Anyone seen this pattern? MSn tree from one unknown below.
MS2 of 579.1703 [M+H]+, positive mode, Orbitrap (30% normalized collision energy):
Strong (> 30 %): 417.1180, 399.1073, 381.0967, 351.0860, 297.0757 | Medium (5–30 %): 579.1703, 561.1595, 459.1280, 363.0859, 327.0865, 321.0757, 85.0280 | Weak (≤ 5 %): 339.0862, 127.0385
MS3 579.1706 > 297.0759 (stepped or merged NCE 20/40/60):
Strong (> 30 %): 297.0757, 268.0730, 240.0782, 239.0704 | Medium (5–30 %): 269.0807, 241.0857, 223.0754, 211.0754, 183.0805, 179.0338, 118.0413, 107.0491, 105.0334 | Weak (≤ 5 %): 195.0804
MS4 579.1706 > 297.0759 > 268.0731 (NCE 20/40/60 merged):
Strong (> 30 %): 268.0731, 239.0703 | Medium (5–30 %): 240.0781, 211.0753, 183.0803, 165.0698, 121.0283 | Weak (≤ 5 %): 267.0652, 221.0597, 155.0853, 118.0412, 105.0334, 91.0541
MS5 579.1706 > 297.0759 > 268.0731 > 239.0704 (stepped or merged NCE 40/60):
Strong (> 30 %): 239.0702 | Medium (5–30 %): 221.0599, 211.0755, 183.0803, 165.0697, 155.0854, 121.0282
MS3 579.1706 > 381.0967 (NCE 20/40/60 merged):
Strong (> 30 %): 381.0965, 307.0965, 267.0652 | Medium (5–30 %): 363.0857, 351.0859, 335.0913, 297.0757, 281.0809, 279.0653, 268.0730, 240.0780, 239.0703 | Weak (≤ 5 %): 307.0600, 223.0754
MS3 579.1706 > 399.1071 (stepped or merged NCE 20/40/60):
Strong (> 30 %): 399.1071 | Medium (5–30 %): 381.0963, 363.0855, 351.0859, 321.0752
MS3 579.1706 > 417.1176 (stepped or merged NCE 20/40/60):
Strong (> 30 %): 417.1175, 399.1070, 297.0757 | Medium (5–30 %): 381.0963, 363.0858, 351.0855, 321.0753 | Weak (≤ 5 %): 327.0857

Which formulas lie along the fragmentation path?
C27H31O14+ -(C10H18O9)-> C17H13O5+ -(CHO)-> C16H12O4+ -(CHO)-> C15H11O3+
C27H31O14+ -(C6H14O7)-> C21H17O7+
C27H31O14+ -(C6H12O6)-> C21H19O8+
C27H31O14+ -(C6H10O5)-> C21H21O9+
FORMULA: C27H30O14
CLASS: Isoflavonoids
SMILES: O=c1c(-c2ccc(OC3OC(CO)C(O)C(O)C3O)cc2)coc2c(C3OC(CO)C(O)C(O)C3O)c(O)ccc12
